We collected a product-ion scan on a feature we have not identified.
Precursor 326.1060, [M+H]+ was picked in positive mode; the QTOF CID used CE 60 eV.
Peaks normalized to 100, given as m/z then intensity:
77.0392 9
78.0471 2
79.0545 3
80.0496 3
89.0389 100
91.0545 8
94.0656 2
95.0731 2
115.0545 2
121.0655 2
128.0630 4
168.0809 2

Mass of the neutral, [M+H]+ basis: 326.1060 - 1.0073 = 325.0987 Da
58 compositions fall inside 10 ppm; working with C15H19NO5S (+1.0 ppm; RDBE 7).
Working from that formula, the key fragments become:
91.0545 C7H7+, loss of C8H13NO5S; benzyl/tropylium
89.0389 C7H5+, loss of C8H15NO5S
80.0496 C5H6N+, loss of C10H14O5S
77.0392 C6H5+, loss of C9H15NO5S; phenyl
Our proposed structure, COCc1cccc(S(=O)(=O)N2C3CCC2C(C(=O)O)C3)c1, matches the formula C15H19NO5S.
